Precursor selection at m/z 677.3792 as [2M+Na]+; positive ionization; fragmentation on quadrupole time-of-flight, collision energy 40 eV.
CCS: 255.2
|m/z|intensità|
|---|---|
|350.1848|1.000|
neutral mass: 327.1947
formula: C19H25N3O2
fragments: 350.1848 C19H25N3NaO2+
